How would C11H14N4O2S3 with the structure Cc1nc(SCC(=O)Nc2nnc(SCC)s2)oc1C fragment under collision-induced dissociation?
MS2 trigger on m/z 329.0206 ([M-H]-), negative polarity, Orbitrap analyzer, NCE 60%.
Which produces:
STRONG (30-100%): 57.9754; 128.0175; 136.0516
MEDIUM (5-30%): 41.9983; 66.0096; 82.0171; 210.0345
WEAK (0-5%): 40.0064; 41.0143; 67.0299; 94.0297; 109.0408; 112.0404; 130.9617
